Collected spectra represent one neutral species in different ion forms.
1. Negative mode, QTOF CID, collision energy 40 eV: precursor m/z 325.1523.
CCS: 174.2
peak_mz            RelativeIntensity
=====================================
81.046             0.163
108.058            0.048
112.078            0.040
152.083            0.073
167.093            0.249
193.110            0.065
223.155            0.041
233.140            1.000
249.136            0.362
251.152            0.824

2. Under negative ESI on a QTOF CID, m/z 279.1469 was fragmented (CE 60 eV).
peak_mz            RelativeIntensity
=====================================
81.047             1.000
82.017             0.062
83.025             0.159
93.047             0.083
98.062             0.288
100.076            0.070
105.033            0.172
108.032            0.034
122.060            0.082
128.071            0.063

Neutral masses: 280.1541 from 325.1523 as [M+HCOO]-; 280.1542 from 279.1469 as [M-H]-.
Candidate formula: C13H20N4O3. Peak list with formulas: from the [M-H]- precursor, 105.033 C7H5O-; 98.062 C5H8NO-; 93.047 C5H5N2-; 83.025 C3H3N2O-; 81.047 C4H5N2-. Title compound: 2-(3-hydroxy-2-oxoazepan-1-yl)-N-[(1-methyl-1H-pyrazol-5-yl)methyl]acetamide. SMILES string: C1(=O)C(O)CCCCN1CC(=O)NCc1ccnn1C.
